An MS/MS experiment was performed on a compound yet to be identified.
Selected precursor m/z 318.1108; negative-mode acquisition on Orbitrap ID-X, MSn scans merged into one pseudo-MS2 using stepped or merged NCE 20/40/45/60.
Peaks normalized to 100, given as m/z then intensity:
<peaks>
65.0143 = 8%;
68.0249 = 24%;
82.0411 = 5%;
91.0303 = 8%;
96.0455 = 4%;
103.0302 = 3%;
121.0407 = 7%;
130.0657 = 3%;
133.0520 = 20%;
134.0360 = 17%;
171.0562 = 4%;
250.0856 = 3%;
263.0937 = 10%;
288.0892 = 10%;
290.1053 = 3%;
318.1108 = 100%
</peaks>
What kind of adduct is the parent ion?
[M-H]-
Computed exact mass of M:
319.1182
Calculated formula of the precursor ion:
C16H12N7O-
Identify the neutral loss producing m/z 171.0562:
C6H5N5
Which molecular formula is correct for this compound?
C16H13N7O
Substructures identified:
amide, benzene ring, pyrazole, pyrimidine
Structure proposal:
O=C(Nc1ccnc2ccnn12)c1ccc(Cn2cncn2)cc1
